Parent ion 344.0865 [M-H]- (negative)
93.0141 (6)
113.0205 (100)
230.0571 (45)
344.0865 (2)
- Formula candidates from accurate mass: C16H18ClF2NO3 (-1.6 ppm), C11H18ClF6NO2 (+2.2 ppm), C17H13F2N3O3 (+3.7 ppm), C10H16FN9S2 (-4.7 ppm); 45 CHNOPSFCl formulas within 5 ppm
- What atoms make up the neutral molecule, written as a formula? C17H13F2N3O3
- Identify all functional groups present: ester, amide, benzene ring, pyridine, pyrazole, aryl fluoride
- Translate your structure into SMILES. CCOC(=O)c1cnn2ccc(NC(=O)c3c(F)cccc3F)cc12
- MS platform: Orbitrap ID-X
- Energy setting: NCE 30
